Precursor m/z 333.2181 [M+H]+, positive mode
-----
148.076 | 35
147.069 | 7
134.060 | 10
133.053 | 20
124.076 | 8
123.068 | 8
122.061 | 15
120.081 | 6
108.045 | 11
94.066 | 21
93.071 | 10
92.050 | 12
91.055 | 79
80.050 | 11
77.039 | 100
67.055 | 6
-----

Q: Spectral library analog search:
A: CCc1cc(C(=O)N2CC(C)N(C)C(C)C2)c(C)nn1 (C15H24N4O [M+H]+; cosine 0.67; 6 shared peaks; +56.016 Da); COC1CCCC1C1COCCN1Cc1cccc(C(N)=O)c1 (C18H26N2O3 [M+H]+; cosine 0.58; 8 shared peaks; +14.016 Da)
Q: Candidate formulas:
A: C19H28N2O3 (+2.5 ppm), C17H30F2N2S (+3.2 ppm), C14H29ClN6O (+5.1 ppm), C19H31ClF2 (+7.8 ppm); 19 CHNOPSFCl formulas within 10 ppm
Q: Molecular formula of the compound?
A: C19H28N2O3
Q: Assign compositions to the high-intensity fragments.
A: 148.076 C9H10NO+; 133.053 C8H7NO+; 94.066 C6H8N+; 91.055 C7H7+; 77.039 C6H5+
Q: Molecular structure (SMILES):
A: C12(CCC1)C(NCc1ccncc1OCC1CCOC1)CC2OC
Q: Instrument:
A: Bruker timsTOF Pro 2
Q: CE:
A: 60 eV
Q: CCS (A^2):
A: 176.4
